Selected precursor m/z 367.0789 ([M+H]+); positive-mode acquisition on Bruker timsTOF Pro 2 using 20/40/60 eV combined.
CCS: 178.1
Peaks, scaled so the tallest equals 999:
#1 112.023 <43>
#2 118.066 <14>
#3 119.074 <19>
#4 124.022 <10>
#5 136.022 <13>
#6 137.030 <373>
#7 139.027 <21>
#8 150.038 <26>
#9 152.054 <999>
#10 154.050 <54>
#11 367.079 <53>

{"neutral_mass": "366.0708", "precursor_ion": "C16H19N2O4S2+", "fragments": "152.054 C8H10NS+, 137.030 C7H7NS+, 112.023 C5H6NS+", "formula": "C16H18N2O4S2", "rdbe": "9", "groups": "sulfonamide; benzene ring; thiazole", "smiles": "Cc1csc(C2(NS(=O)(=O)c3cccc4c3OCCO4)CCC2)n1"}
